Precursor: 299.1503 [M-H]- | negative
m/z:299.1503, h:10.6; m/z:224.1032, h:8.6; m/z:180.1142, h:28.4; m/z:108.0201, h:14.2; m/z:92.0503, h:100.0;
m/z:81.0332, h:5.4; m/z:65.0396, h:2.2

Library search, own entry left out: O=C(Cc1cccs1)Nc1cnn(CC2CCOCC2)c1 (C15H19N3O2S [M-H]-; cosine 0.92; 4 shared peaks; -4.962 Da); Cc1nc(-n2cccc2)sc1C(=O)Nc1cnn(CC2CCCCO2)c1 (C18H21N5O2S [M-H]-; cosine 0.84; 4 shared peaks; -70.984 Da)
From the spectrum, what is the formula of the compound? C16H20N4O2
Detected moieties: urea; benzene ring; pyrazole
SMILES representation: O=C(Nc1ccccc1)Nc1cnn(CC2CCOCC2)c1
Instrument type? Orbitrap ID-X, MSn scans merged into one pseudo-MS2
CE: merged NCE 15/20/40/60
